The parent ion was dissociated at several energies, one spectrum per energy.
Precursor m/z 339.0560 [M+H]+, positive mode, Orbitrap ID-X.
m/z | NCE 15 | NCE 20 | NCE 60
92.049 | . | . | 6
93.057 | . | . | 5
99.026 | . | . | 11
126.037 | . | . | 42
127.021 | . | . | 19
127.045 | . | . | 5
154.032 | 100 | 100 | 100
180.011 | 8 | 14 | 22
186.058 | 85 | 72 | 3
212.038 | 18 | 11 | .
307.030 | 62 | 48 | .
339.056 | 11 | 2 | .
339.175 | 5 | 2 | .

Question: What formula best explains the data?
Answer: C15H15ClN2O3S
Question: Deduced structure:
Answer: c1(C(=O)OC)c(NC(=O)Nc2cccc(Cl)c2)sc(C)c1C
Question: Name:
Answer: methyl 2-{[(3-chloroanilino)carbonyl]amino}-4,5-dimethyl-3-thiophenecarboxylate
